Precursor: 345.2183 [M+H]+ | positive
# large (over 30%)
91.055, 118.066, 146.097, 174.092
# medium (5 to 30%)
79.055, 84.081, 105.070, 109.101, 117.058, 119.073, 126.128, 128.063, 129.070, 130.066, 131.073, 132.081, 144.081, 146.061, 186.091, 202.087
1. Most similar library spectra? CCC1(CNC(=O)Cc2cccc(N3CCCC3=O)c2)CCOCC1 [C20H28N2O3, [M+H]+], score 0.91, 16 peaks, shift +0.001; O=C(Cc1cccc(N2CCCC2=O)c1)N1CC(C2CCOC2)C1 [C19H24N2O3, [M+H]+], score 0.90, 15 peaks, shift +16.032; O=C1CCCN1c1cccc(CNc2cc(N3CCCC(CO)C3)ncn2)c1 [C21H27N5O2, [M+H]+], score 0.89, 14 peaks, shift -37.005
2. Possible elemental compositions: C20H28N2O3 (+3.0 ppm), C10H26F2N8O3 (+4.2 ppm), C18H25FN6 (-4.2 ppm); 26 CHNOPSFCl formulas within 10 ppm
3. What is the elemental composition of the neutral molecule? C20H28N2O3
4. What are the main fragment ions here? 174.092 C11H12NO+, 146.097 C10H12N+, 118.066 C8H8N+
5. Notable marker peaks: 91.055 = benzyl/tropylium
6. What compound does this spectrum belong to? 1-{3-[2-(5-hydroxy-3,3-dimethylazepan-1-yl)-2-oxoethyl]phenyl}pyrrolidin-2-one
7. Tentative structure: CC1(C)CC(O)CCN(C(=O)Cc2cccc(N3CCCC3=O)c2)C1
8. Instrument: Bruker timsTOF Pro 2
9. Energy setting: 60 eV
10. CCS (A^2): 184.9
